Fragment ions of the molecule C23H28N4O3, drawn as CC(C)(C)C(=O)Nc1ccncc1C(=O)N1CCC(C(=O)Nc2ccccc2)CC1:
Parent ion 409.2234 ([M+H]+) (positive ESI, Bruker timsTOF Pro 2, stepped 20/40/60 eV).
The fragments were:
x = [78.0344,84.0813,94.0655,112.0763,121.0403,161.1081,205.0981,205.1343,325.1671,409.2249];
I = [0.09,0.05,0.02,0.26,0.13,0.03,0.60,0.31,0.06,1.00];
CCS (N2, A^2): 200.1
